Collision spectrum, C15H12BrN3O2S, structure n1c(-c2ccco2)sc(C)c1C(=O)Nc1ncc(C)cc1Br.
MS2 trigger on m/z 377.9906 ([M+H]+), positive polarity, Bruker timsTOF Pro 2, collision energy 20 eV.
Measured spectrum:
{"msms": [[138.0372, 2, "C7H8NS+"], [166.0330, 71, "C8H8NOS+"], [192.0125, 63], [212.9666, 15, "C7H6BrN2O+"], [359.9796, 7, "C15H11BrN3OS+"], [377.9915, 100, "C15H13BrN3O2S+"]]}
